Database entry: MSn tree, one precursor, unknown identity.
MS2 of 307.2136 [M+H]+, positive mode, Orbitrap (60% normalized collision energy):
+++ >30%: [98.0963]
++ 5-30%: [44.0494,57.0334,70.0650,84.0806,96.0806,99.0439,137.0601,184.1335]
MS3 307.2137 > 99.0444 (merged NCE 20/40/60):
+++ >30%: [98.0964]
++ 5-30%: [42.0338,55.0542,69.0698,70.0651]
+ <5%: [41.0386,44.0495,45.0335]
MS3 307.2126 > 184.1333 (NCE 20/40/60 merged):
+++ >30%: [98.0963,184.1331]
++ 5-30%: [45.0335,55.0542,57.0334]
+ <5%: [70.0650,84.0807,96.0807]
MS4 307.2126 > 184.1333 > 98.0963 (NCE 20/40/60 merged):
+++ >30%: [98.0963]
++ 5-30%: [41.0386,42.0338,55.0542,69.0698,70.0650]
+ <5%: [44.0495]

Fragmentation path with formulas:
C16H27N4O2+ -(C11H20N4)-> C5H7O2+
C16H27N4O2+ -(C6H9N3)-> C10H18NO2+ -(C4H6O2)-> C6H12N+
{"formula": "C16H26N4O2", "smiles": "Cc1cnc(N(C)C2CCCN(CC3COCCO3)C2)nc1"}
